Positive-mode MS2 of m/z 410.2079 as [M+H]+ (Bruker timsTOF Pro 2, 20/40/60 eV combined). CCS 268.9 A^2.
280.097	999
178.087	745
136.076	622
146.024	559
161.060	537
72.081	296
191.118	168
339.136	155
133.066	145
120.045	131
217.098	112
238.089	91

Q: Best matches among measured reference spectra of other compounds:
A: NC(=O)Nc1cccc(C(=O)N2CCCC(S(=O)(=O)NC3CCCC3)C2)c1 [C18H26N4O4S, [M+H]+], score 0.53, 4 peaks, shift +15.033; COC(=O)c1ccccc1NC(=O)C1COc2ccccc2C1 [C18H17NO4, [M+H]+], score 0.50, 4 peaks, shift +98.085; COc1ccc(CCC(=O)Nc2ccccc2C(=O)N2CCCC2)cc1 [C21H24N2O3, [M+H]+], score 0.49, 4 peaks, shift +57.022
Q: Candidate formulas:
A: C14H29FN7O4P (+0.9 ppm), C23H27N3O4 (+1.1 ppm), C14H26F3N9S (+5.4 ppm), C20H37Cl2NOS (+8.1 ppm), C13H30F3N5O4S (+8.7 ppm); 88 CHNOPSFCl formulas within 10 ppm
Q: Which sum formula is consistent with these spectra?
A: C23H27N3O4
Q: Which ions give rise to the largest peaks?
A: 280.097 C17H14NO3+; 178.087 C10H12NO2+; 161.060 C10H9O2+; 146.024 C8H4NO2+; 136.076 C8H10NO+
Q: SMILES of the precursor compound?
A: COc1ccc(C(CC(=O)Nc2ccccc2C(=O)N2CCCC2)NC(C)=O)cc1
